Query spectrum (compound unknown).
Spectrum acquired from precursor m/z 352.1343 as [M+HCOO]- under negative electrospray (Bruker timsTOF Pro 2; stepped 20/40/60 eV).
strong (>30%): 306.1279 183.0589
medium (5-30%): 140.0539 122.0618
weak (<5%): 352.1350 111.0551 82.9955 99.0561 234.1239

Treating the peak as [M+HCOO]- leaves a neutral of 352.1343 - 44.9982 = 307.1361 Da.
Against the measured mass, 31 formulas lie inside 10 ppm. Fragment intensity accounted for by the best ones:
C8H21N9S2 -0.1 ppm, 100%
C13H15F2N7 +1.3 ppm, 100%
C15H21N3O2S +2.1 ppm, 100%
C10H16F3N7O -2.4 ppm, 100%
C15H21N3O2S and C8H21N9S2 explain the fragments about equally well. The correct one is C15H21N3O2S (+2.1 ppm, RDBE 7).
Fragment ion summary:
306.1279 C15H20N3O2S-, loss of formic acid from the adduct (CH2O2)
183.0589 C8H11N2OS-, loss of C8H11NO3
140.0539 C7H10NS-, loss of C9H12N2O4
122.0618 C7H8NO-, loss of C9H14N2O3S
Fragmentation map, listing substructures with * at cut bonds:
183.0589 *NC(=O)NC(CC)c1cccs1
140.0539 *NC(CC)c1cccs1
122.0618 *C1CC(=O)N(C2CC2)C1
Pretty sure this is CCC(NC(=O)NC1CC(=O)N(C2CC2)C1)c1cccs1 - formula checks out as C15H21N3O2S.
